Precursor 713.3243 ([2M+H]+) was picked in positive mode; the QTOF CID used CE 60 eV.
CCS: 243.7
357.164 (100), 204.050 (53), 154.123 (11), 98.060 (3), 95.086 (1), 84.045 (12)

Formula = C15H19F3N6O
Fragments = 357.164 C15H20F3N6O+; 204.050 C6H5F3N5+; 154.123 C9H16NO+; 84.045 C4H6NO+
Rdbe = 8
Smiles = CC(C)(C)C1NC(=O)CCC1Nc1cc(C(F)(F)F)nc2ncnn12
Name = (5R,6S)-6-tert-butyl-5-{[5-(trifluoromethyl)-[1,2,4]triazolo[1,5-a]pyrimidin-7-yl]amino}piperidin-2-one
